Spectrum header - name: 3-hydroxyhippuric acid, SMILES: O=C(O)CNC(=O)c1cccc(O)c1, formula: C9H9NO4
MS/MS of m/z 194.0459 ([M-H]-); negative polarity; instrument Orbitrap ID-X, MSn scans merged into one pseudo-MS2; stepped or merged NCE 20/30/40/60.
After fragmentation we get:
strong (>30%): 150.0559 93.0344
medium (5-30%): 194.0453 148.0403 92.0266 65.0395
weak (<5%): 121.0293
